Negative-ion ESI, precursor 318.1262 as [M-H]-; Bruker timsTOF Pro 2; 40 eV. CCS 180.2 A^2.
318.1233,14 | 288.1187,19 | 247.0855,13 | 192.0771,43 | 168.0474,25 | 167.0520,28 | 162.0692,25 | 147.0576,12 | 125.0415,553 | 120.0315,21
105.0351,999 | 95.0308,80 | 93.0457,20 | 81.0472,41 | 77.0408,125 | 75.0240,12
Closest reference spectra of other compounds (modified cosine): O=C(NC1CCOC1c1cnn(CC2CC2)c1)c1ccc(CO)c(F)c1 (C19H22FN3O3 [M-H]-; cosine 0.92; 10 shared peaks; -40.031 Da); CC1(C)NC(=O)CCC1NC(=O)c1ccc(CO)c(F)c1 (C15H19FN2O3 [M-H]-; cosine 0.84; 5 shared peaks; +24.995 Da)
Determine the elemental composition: C16H18FN3O3
Any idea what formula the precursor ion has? C16H17FN3O3-
Write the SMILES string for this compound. Cn1cc(C2OCCC2NC(=O)c2ccc(CO)c(F)c2)cn1
